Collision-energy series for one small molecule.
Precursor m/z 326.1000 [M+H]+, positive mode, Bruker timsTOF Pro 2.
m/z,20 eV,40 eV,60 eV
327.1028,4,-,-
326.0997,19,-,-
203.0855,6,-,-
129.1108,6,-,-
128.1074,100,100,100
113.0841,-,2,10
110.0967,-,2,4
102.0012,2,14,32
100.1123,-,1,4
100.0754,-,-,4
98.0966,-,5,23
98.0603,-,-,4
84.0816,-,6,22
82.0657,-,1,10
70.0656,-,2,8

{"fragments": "128.1074 C7H14NO+, 98.0966 C6H12N+, 84.0816 C5H10N+", "formula": "C14H19N3O2S2", "smiles": "Cc1ccsc1-c1nnc(SCCN2CCOC(C)C2)o1"}
